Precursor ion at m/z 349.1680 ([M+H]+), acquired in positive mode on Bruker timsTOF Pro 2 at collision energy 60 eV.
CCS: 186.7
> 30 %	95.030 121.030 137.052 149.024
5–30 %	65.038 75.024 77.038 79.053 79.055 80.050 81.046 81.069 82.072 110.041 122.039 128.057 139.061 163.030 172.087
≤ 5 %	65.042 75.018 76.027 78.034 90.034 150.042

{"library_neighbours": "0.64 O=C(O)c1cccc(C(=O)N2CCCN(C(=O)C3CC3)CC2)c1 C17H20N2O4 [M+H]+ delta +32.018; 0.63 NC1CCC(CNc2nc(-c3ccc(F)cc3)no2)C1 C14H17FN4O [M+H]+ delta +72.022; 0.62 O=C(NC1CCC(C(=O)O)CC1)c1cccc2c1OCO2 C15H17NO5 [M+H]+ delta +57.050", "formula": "C17H21FN4O3", "fragments": "137.052 C7H6FN2+, 95.030 C6H4F+, 77.038 C6H5+", "smiles": "O=C(NC(C)c1nc(-c2cccc(F)c2)no1)NC1CC(O)C1(C)C"}
